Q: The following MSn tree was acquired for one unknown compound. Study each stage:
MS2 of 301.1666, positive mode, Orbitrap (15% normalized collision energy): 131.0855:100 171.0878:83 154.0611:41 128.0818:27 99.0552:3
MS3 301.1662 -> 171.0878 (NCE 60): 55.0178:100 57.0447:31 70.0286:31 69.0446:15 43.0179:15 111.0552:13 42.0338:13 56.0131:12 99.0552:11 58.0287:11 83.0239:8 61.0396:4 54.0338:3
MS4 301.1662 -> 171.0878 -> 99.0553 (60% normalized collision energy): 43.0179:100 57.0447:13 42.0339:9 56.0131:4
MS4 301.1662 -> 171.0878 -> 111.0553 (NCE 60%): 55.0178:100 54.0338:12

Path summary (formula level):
C16H21N4O2+ -(C10H10)-> C6H11N4O2+ -(C2H4N2O)-> C4H7N2O+
C16H21N4O2+ -(C10H10)-> C6H11N4O2+ -(CH4N2O)-> C5H7N2O+
1. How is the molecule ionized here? [M+H]+
2. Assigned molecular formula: C16H20N4O2
3. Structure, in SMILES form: Cc1noc(CCNC(=O)NC2CCCc3ccccc32)n1
